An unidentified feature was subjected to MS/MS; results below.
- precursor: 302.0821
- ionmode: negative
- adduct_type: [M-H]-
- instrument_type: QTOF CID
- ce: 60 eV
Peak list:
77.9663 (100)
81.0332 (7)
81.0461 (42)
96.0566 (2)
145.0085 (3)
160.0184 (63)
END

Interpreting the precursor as [M-H]- gives M = 302.0821 + 1.0073, i.e. 303.0894 Da.
Tolerance 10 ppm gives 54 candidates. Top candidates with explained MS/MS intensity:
C10H15FN5O3P -0.9 ppm, 100%
C11H17N3O5S +1.6 ppm, 100%
C8H18FN3O6S -2.2 ppm, 100%
C9H19F2N3O2S2 +2.3 ppm, 100%
Fragment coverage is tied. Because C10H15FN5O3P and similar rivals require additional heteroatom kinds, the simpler C11H17N3O5S is chosen (+1.6 ppm; RDBE 5).
Fragment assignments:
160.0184 C4H6N3O2S-, loss of C7H10O3
81.0461 C4H5N2-, loss of C7H11NO5S
81.0332 C5H5O-, loss of C6H11N3O4S
77.9663 NO2S-, loss of C11H16N2O3
Putative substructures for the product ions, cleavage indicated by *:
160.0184 *NS(=O)(=O)c1ccnn1C
81.0461 *c1ccnn1C
77.9663 *NS(*)(=O)=O
The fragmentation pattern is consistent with Cn1nccc1S(=O)(=O)NC(C(=O)O)C1CCOCC1, formula C11H17N3O5S.
